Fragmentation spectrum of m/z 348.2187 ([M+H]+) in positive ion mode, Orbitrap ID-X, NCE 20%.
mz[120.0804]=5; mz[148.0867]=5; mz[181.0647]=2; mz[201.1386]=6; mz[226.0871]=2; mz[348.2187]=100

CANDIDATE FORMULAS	C21H25N5 (+1.2 ppm), C18H26FN5O (-2.1 ppm), C13H29N7O2S (+3.1 ppm), C20H30ClN3 (-4.0 ppm), C17H33NO4S (-4.6 ppm); 9 CHNOPSFCl formulas within 5 ppm
FORMULA	C21H25N5
FRAGMENTS	201.1386 C13H17N2+; 148.0867 C8H10N3+; 120.0804 C8H10N+
SMILES	Cc1cc(N2CC3CN(Cc4ccccc4)CC3C2)n2nc(C)cc2n1
